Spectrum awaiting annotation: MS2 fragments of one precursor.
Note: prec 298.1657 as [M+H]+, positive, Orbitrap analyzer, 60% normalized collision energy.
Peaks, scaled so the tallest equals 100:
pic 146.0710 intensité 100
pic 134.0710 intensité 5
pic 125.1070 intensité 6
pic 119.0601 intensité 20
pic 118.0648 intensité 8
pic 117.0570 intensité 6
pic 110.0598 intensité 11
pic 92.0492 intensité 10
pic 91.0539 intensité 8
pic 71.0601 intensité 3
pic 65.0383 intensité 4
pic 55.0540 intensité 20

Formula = C16H19N5O
Groups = pyridine, pyrazole
Smiles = Cc1cnc2c(cnn2Cc2nc(C3CCCCC3)no2)c1
